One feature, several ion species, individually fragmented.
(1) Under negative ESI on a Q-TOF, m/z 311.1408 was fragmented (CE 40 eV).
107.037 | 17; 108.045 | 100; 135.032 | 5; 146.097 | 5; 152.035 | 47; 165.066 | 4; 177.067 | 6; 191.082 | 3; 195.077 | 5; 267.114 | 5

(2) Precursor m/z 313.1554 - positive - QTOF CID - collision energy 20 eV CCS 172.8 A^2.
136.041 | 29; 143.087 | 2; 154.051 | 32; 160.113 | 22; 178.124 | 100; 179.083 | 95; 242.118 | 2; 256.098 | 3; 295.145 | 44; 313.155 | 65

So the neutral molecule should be 312.1481 from 311.1408 as [M-H]-; 312.1481 from 313.1554 as [M+H]+.
1. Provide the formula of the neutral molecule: C18H20N2O3
2. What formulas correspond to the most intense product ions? from the [M-H]- precursor, 195.077 C9H11N2O3-, 177.067 C9H9N2O2-, 135.032 C7H5NO2-, 108.045 C6H6NO-, 107.037 C6H5NO-
3. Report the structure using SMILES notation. Cc1cc(=O)c(C(=O)N2CCOC(c3ccccc3C)C2)c[nH]1
